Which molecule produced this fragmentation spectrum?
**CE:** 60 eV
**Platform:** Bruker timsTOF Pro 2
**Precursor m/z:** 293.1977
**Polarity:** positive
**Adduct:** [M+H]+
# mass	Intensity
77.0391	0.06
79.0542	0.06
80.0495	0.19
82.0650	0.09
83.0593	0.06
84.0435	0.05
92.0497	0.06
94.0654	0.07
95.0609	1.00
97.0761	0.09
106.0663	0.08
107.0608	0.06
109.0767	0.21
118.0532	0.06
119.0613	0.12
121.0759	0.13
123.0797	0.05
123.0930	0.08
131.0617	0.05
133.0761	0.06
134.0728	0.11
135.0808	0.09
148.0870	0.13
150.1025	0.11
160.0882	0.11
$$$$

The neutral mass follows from [M+H]+ as 293.1977 - 1.0073 = 292.1904 Da.
For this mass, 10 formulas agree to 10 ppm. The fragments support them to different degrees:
C8H24N10S -0.6 ppm, 59%
C15H24N4O2 +1.7 ppm, 98%
C8H21FN10O +7.0 ppm, 71%
Top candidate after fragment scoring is C15H24N4O2 at +1.7 ppm with RDBE 6.
Peak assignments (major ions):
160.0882 C9H10N3+, loss of C6H15NO2
148.0870 C8H10N3+, loss of C7H15NO2
121.0759 C7H9N2+, loss of C8H16N2O2
119.0613 C7H7N2+, loss of C8H18N2O2
109.0767 C6H9N2+, loss of C9H16N2O2
95.0609 C5H7N2+, loss of C10H18N2O2
80.0495 C5H6N+, loss of C10H19N3O2
Structural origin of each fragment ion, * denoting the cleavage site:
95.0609 *C(*)c1ccnn1C
Compound: (5R,6R)-1-methyl-6-(1-methyl-1H-pyrazol-5-yl)-5-[(oxan-3-yl)amino]piperidin-2-one. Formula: C15H24N4O2. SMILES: CN1C(=O)CCC(NC2CCCOC2)C1c1ccnn1C.
